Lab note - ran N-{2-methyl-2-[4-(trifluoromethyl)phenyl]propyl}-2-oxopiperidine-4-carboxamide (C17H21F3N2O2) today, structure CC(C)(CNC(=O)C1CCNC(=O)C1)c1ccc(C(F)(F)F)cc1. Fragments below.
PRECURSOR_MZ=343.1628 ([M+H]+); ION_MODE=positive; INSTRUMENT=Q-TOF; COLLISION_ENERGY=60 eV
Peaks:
159.042  999; 126.055  623 <C6H8NO2+>
98.060  594 <C5H8NO+>; 109.045  304 <C7H6F+>
131.086  112 <C10H11+>; 91.054  104
70.066  87 <C4H8N+>; 80.050  86 <C5H6N+>
Collision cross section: 171.1
